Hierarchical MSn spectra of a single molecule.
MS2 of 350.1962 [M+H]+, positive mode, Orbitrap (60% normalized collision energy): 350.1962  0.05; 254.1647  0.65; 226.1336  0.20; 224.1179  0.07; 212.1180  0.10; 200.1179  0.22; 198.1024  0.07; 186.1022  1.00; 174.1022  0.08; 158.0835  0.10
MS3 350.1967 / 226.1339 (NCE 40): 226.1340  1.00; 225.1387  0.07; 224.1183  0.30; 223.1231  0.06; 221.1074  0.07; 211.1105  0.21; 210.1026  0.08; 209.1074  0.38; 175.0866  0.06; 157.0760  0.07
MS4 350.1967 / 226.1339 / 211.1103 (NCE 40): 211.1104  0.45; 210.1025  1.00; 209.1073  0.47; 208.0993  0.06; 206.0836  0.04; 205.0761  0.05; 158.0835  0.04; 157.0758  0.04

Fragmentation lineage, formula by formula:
C20H24N5O+, minus C6H8N2O gives C14H16N3+, minus CH3 gives C13H13N3+
{"formula": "C20H23N5O", "smiles": "Cc1cc(C)c2ccc(N3CCC(COc4cnccn4)CC3)nc2n1"}
